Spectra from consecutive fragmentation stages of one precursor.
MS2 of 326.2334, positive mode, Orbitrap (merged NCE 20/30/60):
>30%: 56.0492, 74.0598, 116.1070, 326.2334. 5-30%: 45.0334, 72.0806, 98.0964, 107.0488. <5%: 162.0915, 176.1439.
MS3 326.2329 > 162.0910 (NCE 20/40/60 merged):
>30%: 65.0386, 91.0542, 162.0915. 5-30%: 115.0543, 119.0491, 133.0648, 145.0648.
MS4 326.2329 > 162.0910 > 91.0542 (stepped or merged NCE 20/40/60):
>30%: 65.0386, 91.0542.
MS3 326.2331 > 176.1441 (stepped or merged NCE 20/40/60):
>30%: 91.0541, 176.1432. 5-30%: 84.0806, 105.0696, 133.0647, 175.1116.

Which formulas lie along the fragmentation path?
C18H32NO4+ -(C8H20O3)-> C10H12NO+ -(C3H5NO)-> C7H7+
C18H32NO4+ -(C6H14O4)-> C12H18N+
How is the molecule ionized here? [M+H]+. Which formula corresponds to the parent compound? C18H31NO4. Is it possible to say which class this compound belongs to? Benzenoids > Benzene and substituted derivatives > Benzylethers. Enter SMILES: CC(C)NCC(O)COc1ccc(COCCOC(C)C)cc1. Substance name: Bisoprolol.
